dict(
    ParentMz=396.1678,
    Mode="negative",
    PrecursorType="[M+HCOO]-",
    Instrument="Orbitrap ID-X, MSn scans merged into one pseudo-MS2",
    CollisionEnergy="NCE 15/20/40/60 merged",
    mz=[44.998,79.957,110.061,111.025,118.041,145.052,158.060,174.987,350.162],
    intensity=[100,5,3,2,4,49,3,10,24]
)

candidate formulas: C19H21N5O2 (+0.2 ppm), C14H24F3N5S (-2.4 ppm), C13H27Cl2N7 (-2.6 ppm); 20 CHNOPSFCl formulas within 5 ppm
formula: C19H21N5O2
neutral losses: CH2O2 (formic acid from the adduct) to 350.162
groups: amide, pyridine, piperidine, furan
smiles: Cc1ccc(CNC(=O)C2CCN(c3cnc4nccnc4c3)CC2)o1
name: N-[(5-METHYLFURAN-2-YL)METHYL]-1-{PYRIDO[2,3-B]PYRAZIN-7-YL}PIPERIDINE-4-CARBOXAMIDE
